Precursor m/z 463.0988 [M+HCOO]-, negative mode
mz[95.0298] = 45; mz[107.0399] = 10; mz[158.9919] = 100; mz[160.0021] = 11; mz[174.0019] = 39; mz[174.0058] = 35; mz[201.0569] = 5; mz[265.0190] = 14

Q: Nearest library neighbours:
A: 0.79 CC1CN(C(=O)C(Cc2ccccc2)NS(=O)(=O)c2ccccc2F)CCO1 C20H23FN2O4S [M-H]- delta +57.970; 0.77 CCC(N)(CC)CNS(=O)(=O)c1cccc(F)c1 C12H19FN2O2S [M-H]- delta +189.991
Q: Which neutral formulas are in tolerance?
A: C28H15FO3 (+0.2 ppm), C20H19FN2O5S (+1.7 ppm), C13H24Cl2N4O7 (-3.8 ppm), C17H15FN6O6 (-7.4 ppm); 254 CHNOPSFCl formulas within 10 ppm
Q: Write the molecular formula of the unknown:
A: C20H19FN2O5S
Q: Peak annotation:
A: 158.9919 C6H4FO2S-; 95.0298 C6H4F-
Q: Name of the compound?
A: N-[(furan-2-yl)methyl]-2-[N-(2-methoxyphenyl)-4-fluorobenzenesulfonamido]acetamide
Q: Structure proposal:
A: C(C(=O)NCc1ccco1)N(c1ccccc1OC)S(=O)(=O)c1ccc(F)cc1
Q: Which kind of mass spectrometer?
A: Bruker timsTOF Pro 2
Q: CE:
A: 60 eV
Q: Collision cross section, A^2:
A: 196.5
